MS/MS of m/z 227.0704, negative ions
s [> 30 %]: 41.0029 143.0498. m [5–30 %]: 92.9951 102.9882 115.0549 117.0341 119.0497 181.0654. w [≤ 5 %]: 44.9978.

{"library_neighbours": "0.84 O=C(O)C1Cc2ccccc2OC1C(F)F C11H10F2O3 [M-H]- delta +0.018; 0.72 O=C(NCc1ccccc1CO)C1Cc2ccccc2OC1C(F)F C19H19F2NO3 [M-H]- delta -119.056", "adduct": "[M-H]-", "candidate_formulas": "C8H13N4O2P (+0.3 ppm), C7H9FN6O2 (+2.5 ppm), C14H12O3 (-4.2 ppm), C7H17FN2OS2 (+4.6 ppm); 9 CHNOPSFCl formulas within 5 ppm", "formula": "C14H12O3", "fragments": "181.0654 C13H9O-; 119.0497 C8H7O-; 117.0341 C8H5O-", "smiles": "c1(O)ccc(C=Cc2cc(O)cc(O)c2)cc1", "name": "resveratrol", "reported_from": "Vitis vinifera, Gnetum gnemon, among others", "instrument": "Orbitrap ID-X", "collision_energy": "NCE 60%"}
